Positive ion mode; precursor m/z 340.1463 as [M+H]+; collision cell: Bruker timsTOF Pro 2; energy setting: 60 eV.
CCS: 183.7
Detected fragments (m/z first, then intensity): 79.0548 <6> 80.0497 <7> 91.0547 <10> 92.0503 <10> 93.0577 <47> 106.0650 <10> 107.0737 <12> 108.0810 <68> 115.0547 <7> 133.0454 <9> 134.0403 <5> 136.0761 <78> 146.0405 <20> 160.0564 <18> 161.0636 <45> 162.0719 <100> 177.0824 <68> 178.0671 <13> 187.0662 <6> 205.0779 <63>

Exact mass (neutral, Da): 339.1383. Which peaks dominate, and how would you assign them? 205.0779 C11H10FN2O+; 177.0824 C10H10FN2+; 162.0719 C10H9FN+; 136.0761 C8H10NO+; 108.0810 C7H10N+. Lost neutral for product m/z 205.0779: C8H9NO. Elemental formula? C19H18FN3O2. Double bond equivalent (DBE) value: 12. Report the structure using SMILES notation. Cc1cc(C(=O)NCc2c(C)cc(C)[nH]c2=O)c2ccc(F)cc2n1.
